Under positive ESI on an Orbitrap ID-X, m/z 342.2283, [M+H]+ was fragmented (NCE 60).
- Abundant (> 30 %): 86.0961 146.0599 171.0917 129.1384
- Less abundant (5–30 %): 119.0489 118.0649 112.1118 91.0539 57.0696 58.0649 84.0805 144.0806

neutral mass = 341.2216
precursor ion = C19H28N5O+
fragments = 171.0917 C11H11N2+, 146.0599 C9H8NO+, 129.1384 C7H17N2+, 119.0489 C8H7O+, 86.0961 C5H12N+
diagnostic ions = 91.0539 = benzyl/tropylium, 57.0696 = butyl cation
formula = C19H27N5O
rdbe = 9
groups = secondary amine; urea; benzene ring; pyrazole
smiles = CC1(C)CN(C(=O)NCc2ccccc2Cn2cccn2)CCCN1
